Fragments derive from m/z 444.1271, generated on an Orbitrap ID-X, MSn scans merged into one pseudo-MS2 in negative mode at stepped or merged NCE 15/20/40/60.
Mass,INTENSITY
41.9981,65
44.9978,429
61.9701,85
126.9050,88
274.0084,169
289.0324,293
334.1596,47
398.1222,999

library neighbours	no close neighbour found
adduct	[M+HCOO]-
formula	C17H25N3O4S2
smiles	CCNS(=O)(=O)c1ccc(C(=O)N=S2(=O)CCCC3(CCCN3)C2)cc1
